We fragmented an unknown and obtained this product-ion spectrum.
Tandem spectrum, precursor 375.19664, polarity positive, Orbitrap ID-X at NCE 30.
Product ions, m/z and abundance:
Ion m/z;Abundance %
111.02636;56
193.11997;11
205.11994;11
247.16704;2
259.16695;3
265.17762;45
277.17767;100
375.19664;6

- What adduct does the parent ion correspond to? [M+H]+
- what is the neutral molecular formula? C18H26N6OS
- Annotation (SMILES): N(c1nc(NCc2ccc(C)s2)c2ncn(CCC)c2n1)C(CC)CO
- What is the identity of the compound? GV-58
